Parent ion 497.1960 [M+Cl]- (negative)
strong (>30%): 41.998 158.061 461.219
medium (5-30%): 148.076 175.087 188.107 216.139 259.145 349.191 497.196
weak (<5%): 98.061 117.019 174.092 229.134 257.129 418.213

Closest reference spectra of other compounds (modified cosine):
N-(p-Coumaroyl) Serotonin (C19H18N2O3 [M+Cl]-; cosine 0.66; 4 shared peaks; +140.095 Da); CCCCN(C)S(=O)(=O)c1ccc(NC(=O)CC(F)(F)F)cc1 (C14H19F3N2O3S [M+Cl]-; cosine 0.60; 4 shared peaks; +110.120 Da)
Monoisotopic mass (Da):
462.2267
MolecularFormula:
C26H30N4O4
Formula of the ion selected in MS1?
C26H30ClN4O4-
Fragmentation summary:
461.219 C26H29N4O4-, 216.139 C14H18NO-, 175.087 C10H11N2O-, 158.061 C10H8NO-, 41.998 CNO-
Any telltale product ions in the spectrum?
41.998 = cyanate
Predicted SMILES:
Cc1cc(C)cc(C(=O)N2CCCC(C(=O)NCc3cccc(C4(C)NC(=O)NC4=O)c3)C2)c1
Which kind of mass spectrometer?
Orbitrap ID-X, MSn scans merged into one pseudo-MS2
Energy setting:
stepped or merged NCE 15/20/40/60
